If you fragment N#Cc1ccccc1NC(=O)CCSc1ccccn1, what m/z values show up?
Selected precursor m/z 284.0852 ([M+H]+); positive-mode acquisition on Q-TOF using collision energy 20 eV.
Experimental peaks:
tall, > 30 %: 112.0225 [C5H6NS+], 173.0719 [C10H9N2O+]. medium, 5–30 %: 166.0330 [C8H8NOS+]. short, ≤ 5 %: 155.0612 [C10H7N2+], 284.0856 [C15H14N3OS+].
